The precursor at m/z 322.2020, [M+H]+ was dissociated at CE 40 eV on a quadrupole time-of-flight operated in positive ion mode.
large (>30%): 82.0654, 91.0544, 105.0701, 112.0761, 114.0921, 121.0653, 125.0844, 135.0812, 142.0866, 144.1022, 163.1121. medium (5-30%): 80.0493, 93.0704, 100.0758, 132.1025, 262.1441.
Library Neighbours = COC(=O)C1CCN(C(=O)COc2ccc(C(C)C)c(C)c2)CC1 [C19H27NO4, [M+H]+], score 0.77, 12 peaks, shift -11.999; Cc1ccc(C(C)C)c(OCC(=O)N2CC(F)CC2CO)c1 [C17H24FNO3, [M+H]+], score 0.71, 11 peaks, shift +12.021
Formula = C18H27NO4
Precursor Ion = C18H28NO4+
Fragments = 144.1022 C7H14NO2+, 135.0812 C9H11O+, 121.0653 C8H9O+, 105.0701 C8H9+, 91.0544 C7H7+
Rdbe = 6
Smiles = COC1CC(CO)N(C(=O)COc2cc(C)ccc2C(C)C)C1
